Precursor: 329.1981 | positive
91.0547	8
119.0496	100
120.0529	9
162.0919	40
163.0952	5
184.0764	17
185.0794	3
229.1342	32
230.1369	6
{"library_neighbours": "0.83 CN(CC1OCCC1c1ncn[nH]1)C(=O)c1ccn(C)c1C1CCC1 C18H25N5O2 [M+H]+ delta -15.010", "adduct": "[M+H]+", "formula": "C18H24N4O2", "diagnostic_ions": "91.0547 = benzyl/tropylium", "groups": "amide; methoxy; tertiary amine; benzene ring; pyrrolidine; imidazole", "smiles": "C1C(OC)CC(c2ncc[nH]2)N1Cc1cccc(C(=O)N(C)C)c1", "instrument": "Bruker timsTOF Pro 2", "collision_energy": "40 eV", "ccs": "174.5"}
